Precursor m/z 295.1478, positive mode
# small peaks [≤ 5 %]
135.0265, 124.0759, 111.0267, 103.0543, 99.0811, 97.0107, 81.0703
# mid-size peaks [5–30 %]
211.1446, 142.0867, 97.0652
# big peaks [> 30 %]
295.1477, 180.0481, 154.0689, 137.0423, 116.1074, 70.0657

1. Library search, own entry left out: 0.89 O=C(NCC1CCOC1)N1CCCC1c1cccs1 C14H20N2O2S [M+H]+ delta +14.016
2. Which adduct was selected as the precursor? [M+H]+
3. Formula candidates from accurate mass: C13H16F2N6 (+0.2 ppm), C15H22N2O2S (+1.1 ppm), C14H24ClFO3 (+2.5 ppm), C10H17F3N6O (-3.6 ppm), C12H21ClF2N4 (-6.0 ppm); 25 CHNOPSFCl formulas within 10 ppm
4. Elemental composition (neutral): C15H22N2O2S
5. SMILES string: O=C(NCCC1CCCO1)N1CCCC1c1cccs1
6. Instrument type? Bruker timsTOF Pro 2
7. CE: 20 eV
8. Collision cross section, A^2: 165.9
